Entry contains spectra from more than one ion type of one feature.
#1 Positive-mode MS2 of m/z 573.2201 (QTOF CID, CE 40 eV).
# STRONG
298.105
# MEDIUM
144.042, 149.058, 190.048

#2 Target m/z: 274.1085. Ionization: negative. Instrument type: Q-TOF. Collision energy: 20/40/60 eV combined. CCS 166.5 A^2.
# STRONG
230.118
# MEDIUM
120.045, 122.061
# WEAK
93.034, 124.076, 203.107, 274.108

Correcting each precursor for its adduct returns 275.1154 from 573.2201 as [2M+Na]+, 275.1158 from 274.1085 as [M-H]-.
Give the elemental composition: C15H17NO4
Major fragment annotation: from the [2M+Na]+ precursor, 298.105 C15H17NNaO4+; 190.048 C8H9NNaO3+; 149.058 C7H10NaO2+; 144.042 C7H7NNaO+
Propose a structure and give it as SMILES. O=C(O)C1c2ccoc2CCN1C(=O)C1CC2CC2C1
